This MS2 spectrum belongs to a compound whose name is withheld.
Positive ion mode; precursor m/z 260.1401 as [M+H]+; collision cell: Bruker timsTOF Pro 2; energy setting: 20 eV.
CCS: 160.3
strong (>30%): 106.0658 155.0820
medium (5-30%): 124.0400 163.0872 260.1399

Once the [M+H]+ adduct is accounted for, M = 260.1401 - 1.0073 = 259.1328 Da.
Mass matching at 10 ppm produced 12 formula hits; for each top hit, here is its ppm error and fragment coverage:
C7H17N9S +0.2 ppm, 90%
C11H18FN3O3 -1.5 ppm, 96%
C6H19ClFN7O +1.8 ppm, 96%
C14H17N3O2 +2.9 ppm, 100%
C9H18ClN7 +6.2 ppm, 94%
Selected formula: C14H17N3O2 (error +2.9 ppm, RDBE 8).
Product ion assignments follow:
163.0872 C9H11N2O+, loss of C5H7NO
155.0820 C7H11N2O2+, loss of C7H7N
124.0400 C6H6NO2+, loss of C8H12N2
106.0658 C7H8N+, loss of C7H10N2O2
Substructures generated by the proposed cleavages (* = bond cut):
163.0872 *C(=O)N(C)C(C)c1ccccn1
155.0820 *N(C)C(=O)c1oc(C)nc1C
124.0400 *C(=O)c1oc(C)nc1C
106.0658 *C(C)c1ccccn1
The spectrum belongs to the C14H17N3O2 compound Cc1nc(C)c(C(=O)N(C)C(C)c2ccccn2)o1.
